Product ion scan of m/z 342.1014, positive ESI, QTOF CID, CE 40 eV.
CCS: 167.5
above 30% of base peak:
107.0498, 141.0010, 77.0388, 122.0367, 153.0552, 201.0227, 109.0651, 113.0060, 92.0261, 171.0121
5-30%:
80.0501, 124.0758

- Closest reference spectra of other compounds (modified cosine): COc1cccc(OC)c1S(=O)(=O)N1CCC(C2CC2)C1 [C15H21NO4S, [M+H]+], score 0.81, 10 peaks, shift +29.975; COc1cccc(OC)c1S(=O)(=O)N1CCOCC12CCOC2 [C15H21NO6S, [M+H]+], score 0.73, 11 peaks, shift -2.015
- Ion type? [M+H]+
- Formula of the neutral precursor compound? C15H19NO6S
- Key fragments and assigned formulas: 201.0227 C8H9O4S+, 141.0010 C6H5O2S+, 122.0367 C7H6O2+, 107.0498 C7H7O+, 77.0388 C6H5+
- Diagnostic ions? 77.0388 = phenyl
- Equivalents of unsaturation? 7
- Can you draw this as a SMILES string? COc1cccc(OC)c1S(=O)(=O)N1C2CCC1C(C(=O)O)C2
